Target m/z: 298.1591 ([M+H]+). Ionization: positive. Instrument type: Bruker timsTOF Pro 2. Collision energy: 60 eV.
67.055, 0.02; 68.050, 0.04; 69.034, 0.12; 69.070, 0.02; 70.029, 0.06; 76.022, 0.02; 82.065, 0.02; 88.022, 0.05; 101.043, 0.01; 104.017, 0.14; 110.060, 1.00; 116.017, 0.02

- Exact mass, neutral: 297.1511
- Formulas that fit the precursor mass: C11H24FN3O3S (-1.4 ppm), C14H23N3O2S (+2.4 ppm), C12H28NO3PS (-3.1 ppm); 21 CHNOPSFCl formulas within 10 ppm
- Formula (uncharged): C14H23N3O2S
- Inferred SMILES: o1c(CNC(=O)N2CCSC(C(C)C)C2)nc(C)c1C
- So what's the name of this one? N-[(4,5-dimethyl-1,3-oxazol-2-yl)methyl]-2-(propan-2-yl)thiomorpholine-4-carboxamide
